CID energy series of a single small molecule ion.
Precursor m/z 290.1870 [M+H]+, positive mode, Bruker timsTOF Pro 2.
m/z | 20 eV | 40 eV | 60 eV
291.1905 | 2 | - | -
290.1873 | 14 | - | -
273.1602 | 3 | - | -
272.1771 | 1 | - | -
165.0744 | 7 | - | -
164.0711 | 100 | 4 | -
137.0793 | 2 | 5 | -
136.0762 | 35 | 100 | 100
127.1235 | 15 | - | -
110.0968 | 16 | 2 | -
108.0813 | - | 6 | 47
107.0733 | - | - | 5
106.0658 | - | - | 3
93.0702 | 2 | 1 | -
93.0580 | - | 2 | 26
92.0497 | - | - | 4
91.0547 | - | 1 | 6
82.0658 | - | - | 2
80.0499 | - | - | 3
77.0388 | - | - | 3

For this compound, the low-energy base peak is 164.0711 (C9H10NO2+) and the high-energy base peak is 136.0762 (C8H10NO+).
FRAGMENTS	164.0711 C9H10NO2+, 136.0762 C8H10NO+, 127.1235 C7H15N2+, 110.0968 C7H12N+, 108.0813 C7H10N+, 93.0580 C6H7N+
FORMULA	C16H23N3O2
SMILES	Cc1cc(C)c(CC(=O)NC2CC(N)C23CCC3)c(=O)[nH]1
